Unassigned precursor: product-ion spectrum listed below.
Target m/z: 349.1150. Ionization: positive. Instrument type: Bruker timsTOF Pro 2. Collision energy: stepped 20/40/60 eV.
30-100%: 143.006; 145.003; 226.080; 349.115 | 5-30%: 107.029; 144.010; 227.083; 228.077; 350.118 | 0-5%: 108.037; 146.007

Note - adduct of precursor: [M+H]+
Assigned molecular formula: C15H22ClFN2O2S
Molecular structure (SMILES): CCCS(=O)(=O)NC1CCN(Cc2cccc(Cl)c2F)CC1
